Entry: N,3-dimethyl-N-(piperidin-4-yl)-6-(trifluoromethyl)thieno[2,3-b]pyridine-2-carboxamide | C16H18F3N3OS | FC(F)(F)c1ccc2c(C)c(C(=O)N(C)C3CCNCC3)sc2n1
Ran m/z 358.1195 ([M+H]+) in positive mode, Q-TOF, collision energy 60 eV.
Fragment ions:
mz <- c(84.0811, 152.0316, 166.0121, 172.0376, 196.0030, 198.0194, 216.0096, 244.0043)
intensity <- c(23, 30, 10, 77, 27, 7, 70, 100)
Ion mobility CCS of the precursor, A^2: 186.9
